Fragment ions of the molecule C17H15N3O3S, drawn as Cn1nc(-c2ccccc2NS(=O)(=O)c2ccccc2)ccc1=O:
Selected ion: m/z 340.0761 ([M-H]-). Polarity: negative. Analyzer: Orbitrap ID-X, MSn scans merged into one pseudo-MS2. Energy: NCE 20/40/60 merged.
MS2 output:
```text
    (198.0671, 1000) C11H8N3O-
    (170.0610, 945) C11H8NO-
    (340.0759, 858) C17H14N3O3S-
    (93.0346, 313)
    (200.0827, 243) C11H10N3O-
    (155.0376, 236) C10H5NO-
    (141.0015, 178) C6H5O2S-
    (63.9623, 166) O2S-
    (142.0662, 132)
    (141.0458, 127) C9H5N2-
    (117.0458, 117)
    (158.0722, 114) C9H8N3-
    (143.0614, 84) C9H7N2-
    (115.0554, 77)
    (41.0031, 51)
    (183.0437, 45) C10H5N3O-
```
